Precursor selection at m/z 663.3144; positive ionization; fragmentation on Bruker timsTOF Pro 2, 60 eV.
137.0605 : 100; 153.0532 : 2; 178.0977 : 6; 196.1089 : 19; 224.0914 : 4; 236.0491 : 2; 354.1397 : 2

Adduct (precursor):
[2M+H]+
What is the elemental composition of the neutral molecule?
C17H21N3O4
Compute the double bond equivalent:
9
Inferred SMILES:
C1(c2[nH]ncc2C(=O)O)CCCCN1C(=O)c1c(C)oc(C)c1C
